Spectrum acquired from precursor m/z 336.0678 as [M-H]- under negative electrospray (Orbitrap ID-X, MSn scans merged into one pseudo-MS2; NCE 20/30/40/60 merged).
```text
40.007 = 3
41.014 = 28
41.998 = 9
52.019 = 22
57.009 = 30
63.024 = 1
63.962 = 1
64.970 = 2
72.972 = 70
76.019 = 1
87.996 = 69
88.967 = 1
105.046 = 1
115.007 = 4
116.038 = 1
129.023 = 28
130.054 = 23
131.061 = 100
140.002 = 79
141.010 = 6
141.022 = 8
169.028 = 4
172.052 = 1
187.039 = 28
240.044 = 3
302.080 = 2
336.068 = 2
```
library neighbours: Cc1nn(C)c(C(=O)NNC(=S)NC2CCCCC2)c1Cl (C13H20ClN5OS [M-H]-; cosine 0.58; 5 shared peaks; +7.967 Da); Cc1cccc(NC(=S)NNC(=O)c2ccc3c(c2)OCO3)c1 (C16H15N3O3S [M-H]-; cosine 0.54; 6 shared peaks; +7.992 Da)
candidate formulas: C19H12FNO4 (+0.1 ppm), C11H16FN3O6S (+2.1 ppm), C14H13ClFN5O2 (+2.7 ppm), C9H18F3N3O3S2 (+2.7 ppm), C14H16ClN5OS (-4.0 ppm); 46 CHNOPSFCl formulas within 5 ppm
formula: C14H16ClN5OS
precursor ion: C14H15ClN5OS-
fragments: 187.039 C6H8ClN4O-, 140.002 C5H3ClN3-, 129.023 C5H6ClN2-, 57.009 CHN2O-, 41.014 CHN2-
groups: amide, aniline nitrogen, benzene ring, pyrazole, aryl chloride
smiles: Cc1ccc(NC(=S)NNC(=O)c2c(Cl)c(C)nn2C)cc1
name: 2-[(4-chloro-1,3-dimethyl-1H-pyrazol-5-yl)carbonyl]-N-(4-methylphenyl)hydrazinecarbothioamide
